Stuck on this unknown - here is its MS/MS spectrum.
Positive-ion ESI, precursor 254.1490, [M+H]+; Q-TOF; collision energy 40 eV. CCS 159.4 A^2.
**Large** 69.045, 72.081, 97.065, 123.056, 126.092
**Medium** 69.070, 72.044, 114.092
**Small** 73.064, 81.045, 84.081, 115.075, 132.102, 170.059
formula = C12H19N3O3
smiles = CCCC(CC(=O)O)NC(=O)CCn1cccn1
